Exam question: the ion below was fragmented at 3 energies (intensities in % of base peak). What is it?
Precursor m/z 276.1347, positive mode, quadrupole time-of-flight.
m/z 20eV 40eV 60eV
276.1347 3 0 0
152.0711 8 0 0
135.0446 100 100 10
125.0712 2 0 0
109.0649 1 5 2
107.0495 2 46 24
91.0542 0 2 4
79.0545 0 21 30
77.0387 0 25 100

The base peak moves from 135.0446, C8H7O2+, at the lowest energy to 77.0387, C6H5+, at the highest.
ADDUCT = [M+H]+
FRAGMENTS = 135.0446 C8H7O2+, 107.0495 C7H7O+, 79.0545 C6H7+, 77.0387 C6H5+
FORMULA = C14H17N3O3
SMILES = CC(C)(NC(=O)c1ccc(C)c(O)c1)c1noc(C)n1
NAME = 3-hydroxy-4-methyl-N-[2-(5-methyl-1,2,4-oxadiazol-3-yl)propan-2-yl]benzamide
